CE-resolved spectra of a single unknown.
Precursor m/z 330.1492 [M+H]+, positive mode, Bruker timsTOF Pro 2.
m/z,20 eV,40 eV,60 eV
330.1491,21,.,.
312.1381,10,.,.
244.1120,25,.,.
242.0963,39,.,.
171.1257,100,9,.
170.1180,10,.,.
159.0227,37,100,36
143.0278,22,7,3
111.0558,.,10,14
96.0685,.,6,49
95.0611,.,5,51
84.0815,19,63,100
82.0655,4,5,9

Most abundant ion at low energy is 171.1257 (C9H17NO2+); at high energy it is 84.0815 (C5H10N+).
Q: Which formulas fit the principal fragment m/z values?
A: 312.1381 C14H22N3O3S+, 244.1120 C10H18N3O2S+, 242.0963 C10H16N3O2S+, 171.1257 C9H17NO2+, 170.1180 C9H16NO2+, 143.0278 C5H7N2OS+, 96.0685 C5H8N2+, 95.0611 C5H7N2+
Q: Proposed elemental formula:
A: C14H23N3O4S
Q: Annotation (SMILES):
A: C1OCCC12CN(S(=O)(=O)c1cnn(C)c1C)CC(C)(C)O2
